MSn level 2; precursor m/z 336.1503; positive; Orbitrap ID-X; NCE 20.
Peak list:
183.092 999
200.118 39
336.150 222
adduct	[M+H]+
candidate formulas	C20H18FN3O (-1.1 ppm), C9H23F2N5O4S (-2.6 ppm), C15H27ClNO3P (+3.9 ppm), C9H20F3N5O5 (+4.1 ppm), C15H21N5O2S (+4.3 ppm); 23 CHNOPSFCl formulas within 5 ppm
formula	C20H18FN3O
name	2-(2-FLUOROPHENYL)-1-{4-PHENYL-1H,4H,5H,6H,7H-IMIDAZO[4,5-C]PYRIDIN-5-YL}ETHAN-1-ONE
smiles	c1ccc(F)c(CC(=O)N2CCc3[nH]cnc3C2c2ccccc2)c1
